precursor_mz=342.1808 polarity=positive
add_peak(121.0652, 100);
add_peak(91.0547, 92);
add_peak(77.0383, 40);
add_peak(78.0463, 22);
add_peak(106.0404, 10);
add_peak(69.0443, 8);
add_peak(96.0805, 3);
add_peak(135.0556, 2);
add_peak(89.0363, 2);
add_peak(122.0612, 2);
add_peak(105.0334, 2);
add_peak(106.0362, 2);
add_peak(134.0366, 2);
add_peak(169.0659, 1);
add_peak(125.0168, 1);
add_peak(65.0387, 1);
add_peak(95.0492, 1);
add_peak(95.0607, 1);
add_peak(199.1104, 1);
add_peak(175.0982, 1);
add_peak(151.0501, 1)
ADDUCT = [M+H-H2O]+
NEUTRAL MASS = 359.1845
FORMULA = C19H25N3O4
GROUPS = amide, alcohol, methoxy, benzene ring, pyrazole
SMILES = COc1cccc(COCC(=O)NC2CC(Cn3cccn3)CC2O)c1
INSTRUMENT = Bruker timsTOF Pro 2
COLLISION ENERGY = 60 eV
CCS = 178.7
